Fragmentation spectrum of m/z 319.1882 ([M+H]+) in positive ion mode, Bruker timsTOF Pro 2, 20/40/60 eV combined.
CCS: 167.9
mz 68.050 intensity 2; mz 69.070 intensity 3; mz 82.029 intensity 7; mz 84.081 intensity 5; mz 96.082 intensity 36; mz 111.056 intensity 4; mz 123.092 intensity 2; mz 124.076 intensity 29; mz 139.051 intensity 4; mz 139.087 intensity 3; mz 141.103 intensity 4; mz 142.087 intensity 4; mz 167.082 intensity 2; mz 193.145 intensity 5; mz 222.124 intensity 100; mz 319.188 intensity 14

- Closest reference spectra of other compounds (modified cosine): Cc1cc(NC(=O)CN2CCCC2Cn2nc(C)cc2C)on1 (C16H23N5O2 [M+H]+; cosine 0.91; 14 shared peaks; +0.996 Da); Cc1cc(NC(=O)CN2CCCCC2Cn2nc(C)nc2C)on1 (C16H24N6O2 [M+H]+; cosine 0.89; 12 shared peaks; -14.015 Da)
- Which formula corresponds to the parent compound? C15H22N6O2
- Which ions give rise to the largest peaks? 222.124 C11H16N3O2+, 124.076 C7H10NO+, 96.082 C6H10N+, 84.081 C5H10N+, 82.029 C4H4NO+
- Anyone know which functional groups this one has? amide; tertiary amine; pyrrolidine
- Identify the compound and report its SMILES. Cc1cc(NC(=O)CN2CCCC2Cn2nc(C)nc2C)on1
- Assigned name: 2-{2-[(3,5-dimethyl-1H-1,2,4-triazol-1-yl)methyl]pyrrolidin-1-yl}-N-(3-methyl-1,2-oxazol-5-yl)acetamide
